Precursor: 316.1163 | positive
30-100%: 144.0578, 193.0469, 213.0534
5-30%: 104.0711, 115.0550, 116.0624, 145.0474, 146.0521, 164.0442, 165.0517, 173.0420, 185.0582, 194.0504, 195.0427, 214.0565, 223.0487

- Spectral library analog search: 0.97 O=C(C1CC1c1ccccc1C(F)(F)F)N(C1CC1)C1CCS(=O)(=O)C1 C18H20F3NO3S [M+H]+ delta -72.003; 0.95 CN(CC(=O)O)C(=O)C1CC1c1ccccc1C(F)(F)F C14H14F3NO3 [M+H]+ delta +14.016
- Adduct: [M+H]+
- Candidate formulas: C8H16F3N7OS (+0.3 ppm), C11H22ClNO7 (+1.7 ppm), C10H20ClF2N5S (-1.8 ppm), C15H16F3NO3 (+2.5 ppm), C10H14F5N5O (-9.0 ppm); 48 CHNOPSFCl formulas within 10 ppm
- Neutral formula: C15H16F3NO3
- Which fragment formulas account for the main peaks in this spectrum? 213.0534 C11H8F3O+, 195.0427 C11H6F3+, 104.0711 C4H10NO2+
- What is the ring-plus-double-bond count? 7
- Tentative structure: CC(C(=O)O)N(C)C(=O)C1CC1c1ccccc1C(F)(F)F
- Instrument: Bruker timsTOF Pro 2
- Energy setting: 20/40/60 eV combined
- CCS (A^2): 164.1
